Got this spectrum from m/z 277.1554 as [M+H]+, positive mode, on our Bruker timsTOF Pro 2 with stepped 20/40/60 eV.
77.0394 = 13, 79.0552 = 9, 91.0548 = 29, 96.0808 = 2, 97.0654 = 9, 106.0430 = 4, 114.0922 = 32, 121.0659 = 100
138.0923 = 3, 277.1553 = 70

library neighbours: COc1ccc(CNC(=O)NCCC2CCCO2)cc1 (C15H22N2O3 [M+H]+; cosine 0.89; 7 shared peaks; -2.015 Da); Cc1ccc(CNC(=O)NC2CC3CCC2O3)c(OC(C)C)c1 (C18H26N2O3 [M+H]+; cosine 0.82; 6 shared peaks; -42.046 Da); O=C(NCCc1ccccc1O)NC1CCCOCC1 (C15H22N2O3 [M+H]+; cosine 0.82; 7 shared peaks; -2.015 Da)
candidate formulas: C15H20N2O3 (+2.6 ppm), C13H25O4P (-3.3 ppm), C13H22F2N2S (+3.4 ppm), C10H20F4N2O2 (+7.4 ppm), C12H24N2O3S (-9.6 ppm); 14 CHNOPSFCl formulas within 10 ppm
formula: C15H20N2O3
fragments: 138.0923 C8H12NO+, 121.0659 C8H9O+, 114.0922 C6H12NO+, 106.0430 C7H6O+, 97.0654 C6H9O+, 91.0548 C7H7+, 79.0552 C6H7+, 77.0394 C6H5+
groups: methoxy, urea, benzene ring
smiles: COc1cccc(CNC(=O)NC2CC3CCC2O3)c1
